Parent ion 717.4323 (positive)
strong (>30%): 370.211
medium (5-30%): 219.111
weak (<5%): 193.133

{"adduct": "[2M+Na]+", "formula": "C19H29N3O3", "fragments": "370.211 C19H29N3NaO3+, 219.111 C10H16N2NaO2+", "smiles": "COc1ccccc1C(C)NC(=O)NCCC(=O)NC1CCCCC1", "name": "N-cyclohexyl-3-({[1-(2-methoxyphenyl)ethyl]carbamoyl}amino)propanamide", "instrument": "Bruker timsTOF Pro 2", "collision_energy": "60 eV", "ccs": "273.6"}
